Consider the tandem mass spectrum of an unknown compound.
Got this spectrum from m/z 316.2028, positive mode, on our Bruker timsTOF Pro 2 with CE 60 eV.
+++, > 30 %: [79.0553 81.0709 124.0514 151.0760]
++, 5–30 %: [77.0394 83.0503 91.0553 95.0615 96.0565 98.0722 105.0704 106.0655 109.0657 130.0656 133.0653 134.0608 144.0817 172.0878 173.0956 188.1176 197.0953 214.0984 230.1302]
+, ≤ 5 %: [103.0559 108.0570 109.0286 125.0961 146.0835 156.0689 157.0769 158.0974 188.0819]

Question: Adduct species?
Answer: [M+H]+
Question: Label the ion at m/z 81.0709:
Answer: C6H9+
Question: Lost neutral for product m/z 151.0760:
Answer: C9H15N3
Question: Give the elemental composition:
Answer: C18H25N3O2
Question: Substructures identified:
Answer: amide; furan; pyrazole
Question: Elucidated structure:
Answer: Cc1oc(C(C)C)cc1C(=O)Nc1cc(C)n(C(C)C2CC2)n1
